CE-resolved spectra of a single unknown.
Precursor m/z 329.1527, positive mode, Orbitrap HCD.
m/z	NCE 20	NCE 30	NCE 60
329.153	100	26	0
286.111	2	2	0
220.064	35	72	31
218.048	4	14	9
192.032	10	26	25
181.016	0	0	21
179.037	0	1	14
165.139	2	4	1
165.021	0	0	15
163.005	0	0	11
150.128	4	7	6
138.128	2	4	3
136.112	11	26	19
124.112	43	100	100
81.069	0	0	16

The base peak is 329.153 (C18H22ClN4+) when the collision energy is low and 124.112 (C8H14N+) when it is high.
Which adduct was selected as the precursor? [M+H]+. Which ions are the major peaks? 220.064 C11H11ClN3+; 218.048 C11H9ClN3+; 192.032 C9H7ClN3+; 165.021 C8H6ClN2+; 163.005 C8H4ClN2+; 136.112 C9H14N+; 124.112 C8H14N+; 81.069 C6H9+. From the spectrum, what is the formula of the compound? C18H21ClN4. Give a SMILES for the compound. C12CCCC1CN(C1CN(c3cnc4cc(Cl)ccc4n3)C1)C2. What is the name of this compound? 6-chloro-2-(3-{octahydrocyclopenta[c]pyrrol-2-yl}azetidin-1-yl)quinoxaline.
